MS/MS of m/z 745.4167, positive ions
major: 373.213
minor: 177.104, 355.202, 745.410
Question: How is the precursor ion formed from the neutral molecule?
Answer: [2M+H]+
Question: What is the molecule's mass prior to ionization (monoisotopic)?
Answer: 372.2049
Question: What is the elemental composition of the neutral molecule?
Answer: C21H28N2O4
Question: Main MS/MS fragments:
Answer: 373.213 C21H29N2O4+; 355.202 C21H27N2O3+
Question: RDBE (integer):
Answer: 9
Question: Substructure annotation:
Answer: carboxylic acid; amide; lactam; benzene ring
Question: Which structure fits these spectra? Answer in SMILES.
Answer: CC(CC(=O)O)(C(=O)Nc1ccc(N2CCCC2=O)cc1)C1CCCCC1
Question: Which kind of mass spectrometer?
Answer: Bruker timsTOF Pro 2
Question: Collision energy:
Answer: 20 eV
Question: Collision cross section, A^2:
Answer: 278.8
